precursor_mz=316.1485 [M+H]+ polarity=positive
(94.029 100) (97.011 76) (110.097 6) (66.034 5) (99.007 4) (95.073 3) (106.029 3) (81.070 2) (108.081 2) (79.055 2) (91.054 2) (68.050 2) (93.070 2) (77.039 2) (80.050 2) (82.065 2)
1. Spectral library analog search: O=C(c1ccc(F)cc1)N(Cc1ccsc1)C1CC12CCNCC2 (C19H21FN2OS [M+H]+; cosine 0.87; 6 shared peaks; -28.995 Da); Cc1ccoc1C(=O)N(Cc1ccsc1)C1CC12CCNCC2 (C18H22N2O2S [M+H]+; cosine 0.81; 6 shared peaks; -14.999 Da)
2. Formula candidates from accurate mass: C17H21N3OS (+2.2 ppm), C9H25N5O3S2 (+4.3 ppm), C11H23F2N3O3S (-5.1 ppm), C11H21ClF3N5 (-8.0 ppm), C14H17N7O2 (-10.0 ppm); 36 CHNOPSFCl formulas within 10 ppm
3. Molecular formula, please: C17H21N3OS
4. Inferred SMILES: O=C(c1cc[nH]c1)N(Cc1ccsc1)C1CC12CCNCC2
5. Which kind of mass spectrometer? Bruker timsTOF Pro 2
6. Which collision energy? 60 eV
7. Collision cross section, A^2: 175.5
